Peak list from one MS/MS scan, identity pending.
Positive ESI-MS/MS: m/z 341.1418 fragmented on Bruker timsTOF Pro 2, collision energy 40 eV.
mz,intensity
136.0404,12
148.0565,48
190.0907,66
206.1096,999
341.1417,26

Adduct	[M+H]+
Formula	C18H17FN4O2
Groups	amide; benzene ring; pyridine; imidazole; aryl fluoride
Smiles	Cc1ccc(C(=O)NCc2ccc(-n3ccnc3C)c(F)c2)c(=O)[nH]1
